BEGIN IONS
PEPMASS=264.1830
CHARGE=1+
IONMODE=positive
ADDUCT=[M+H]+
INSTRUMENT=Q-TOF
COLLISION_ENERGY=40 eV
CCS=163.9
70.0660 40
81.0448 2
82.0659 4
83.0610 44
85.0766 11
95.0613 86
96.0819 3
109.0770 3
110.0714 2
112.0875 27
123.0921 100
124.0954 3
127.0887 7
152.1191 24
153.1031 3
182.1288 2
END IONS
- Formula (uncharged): C13H21N5O
- Write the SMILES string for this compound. CCCc1nc(CNC(C)Cn2cc(C)cn2)no1
